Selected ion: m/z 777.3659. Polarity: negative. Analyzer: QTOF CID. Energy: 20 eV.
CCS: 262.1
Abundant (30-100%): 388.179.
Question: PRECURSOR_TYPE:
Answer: [2M-H]-
Question: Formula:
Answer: C19H24FN5O3
